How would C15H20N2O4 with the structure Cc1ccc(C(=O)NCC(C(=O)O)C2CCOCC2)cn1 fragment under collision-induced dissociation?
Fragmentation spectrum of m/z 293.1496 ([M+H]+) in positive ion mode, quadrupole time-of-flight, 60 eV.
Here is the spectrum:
strong (>30%): 93.0580 [C6H7N+] 92.0503 [C6H6N+] 149.0716 [C8H9N2O+] 94.0655 [C6H8N+] 121.0767 [C7H9N2+]
medium (5-30%): 122.0606 [C7H8NO+] 120.0456 [C7H6NO+] 131.0609 [C8H7N2+] 119.0617 [C7H7N2+]
weak (<5%): 134.0611 [C8H8NO+] 78.0346 [C5H4N+] 148.0641 [C8H8N2O+]
CCS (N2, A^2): 174.8
